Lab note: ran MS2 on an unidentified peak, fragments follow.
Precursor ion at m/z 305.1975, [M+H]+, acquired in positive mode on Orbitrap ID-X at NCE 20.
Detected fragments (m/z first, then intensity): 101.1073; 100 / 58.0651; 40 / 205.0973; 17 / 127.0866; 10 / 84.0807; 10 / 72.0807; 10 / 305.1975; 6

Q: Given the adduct [M+H]+, what is the neutral mass? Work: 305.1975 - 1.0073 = 304.1902 Da.
Accurate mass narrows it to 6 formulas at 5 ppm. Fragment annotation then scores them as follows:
C16H24N4O2 +1.0 ppm, 100%
C9H24N10S -1.3 ppm, 95%
C13H25FN4O3 -2.8 ppm, 91%
C11H25ClN8 +3.8 ppm, 95%
C9H24N10S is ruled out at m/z 127.0866, a fragment that C16H24N4O2 explains as C6H11N2O+.
The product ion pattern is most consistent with C16H24N4O2 (mass error +1.0 ppm, RDBE 7).
Main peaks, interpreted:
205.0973 C11H13N2O2+, loss of C5H12N2
127.0866 C6H11N2O+, loss of C10H14N2O
101.1073 C5H13N2+, loss of C11H12N2O2
84.0807 C5H10N+, loss of C11H15N3O2
72.0807 C4H10N+, loss of C12H15N3O2
58.0651 C3H8N+, loss of C13H17N3O2
Taken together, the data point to CN(C)C1CN(C(=O)Nc2cccc(N3CCOCC3)c2)C1 (C16H24N4O2).
